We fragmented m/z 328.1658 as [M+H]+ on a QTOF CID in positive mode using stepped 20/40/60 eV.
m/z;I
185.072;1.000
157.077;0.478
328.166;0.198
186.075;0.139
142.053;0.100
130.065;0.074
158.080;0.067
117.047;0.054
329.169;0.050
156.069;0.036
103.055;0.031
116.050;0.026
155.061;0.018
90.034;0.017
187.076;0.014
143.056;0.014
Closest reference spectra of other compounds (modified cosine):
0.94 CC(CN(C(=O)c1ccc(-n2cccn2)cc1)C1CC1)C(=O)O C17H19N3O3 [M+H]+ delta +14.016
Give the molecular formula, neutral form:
C18H21N3O3
Label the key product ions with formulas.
185.072 C11H9N2O+; 157.077 C10H9N2+; 156.069 C10H8N2+; 142.053 C9H6N2+
Substructures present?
ester, amide, methoxy, benzene ring, piperidine
Proposed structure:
C1(C(=O)OC)CCN(C(=O)c2ccc3nc(C)c(C)nc3c2)CC1
Substance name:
methyl 1-(2,3-dimethylquinoxaline-6-carbonyl)piperidine-4-carboxylate
